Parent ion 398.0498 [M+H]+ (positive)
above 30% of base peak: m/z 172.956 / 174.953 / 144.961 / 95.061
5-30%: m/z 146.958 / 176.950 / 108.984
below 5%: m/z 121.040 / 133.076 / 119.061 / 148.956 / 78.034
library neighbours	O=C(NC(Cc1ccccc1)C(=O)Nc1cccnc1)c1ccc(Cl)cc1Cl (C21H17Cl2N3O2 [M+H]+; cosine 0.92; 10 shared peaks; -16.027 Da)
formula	C17H17Cl2N3O2S
smiles	CSCCC(NC(=O)c1ccc(Cl)cc1Cl)C(=O)Nc1cccnc1
instrument	Bruker timsTOF Pro 2
collision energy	60 eV
ccs	197.8
